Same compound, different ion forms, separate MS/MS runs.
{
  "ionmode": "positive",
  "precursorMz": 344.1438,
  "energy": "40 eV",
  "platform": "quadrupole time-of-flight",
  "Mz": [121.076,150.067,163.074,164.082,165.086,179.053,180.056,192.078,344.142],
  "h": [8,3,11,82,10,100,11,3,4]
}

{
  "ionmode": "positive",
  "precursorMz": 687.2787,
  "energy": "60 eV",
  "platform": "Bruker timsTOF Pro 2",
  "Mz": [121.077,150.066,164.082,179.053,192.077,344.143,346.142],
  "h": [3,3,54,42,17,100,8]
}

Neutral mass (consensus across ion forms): 343.1365 from 344.1438 as [M+H]+, 343.1357 from 687.2787 as [2M+H]+
Formula: C18H21N3O2S. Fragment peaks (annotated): from the [2M+H]+ precursor, 344.143 C18H22N3O2S+; 192.077 C9H10N3O2+; 179.053 C10H11OS+; 164.082 C8H10N3O+. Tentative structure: CC1CCc2sc(C(=O)N3CCc4nn(C)c(=O)cc4C3)cc2C1.
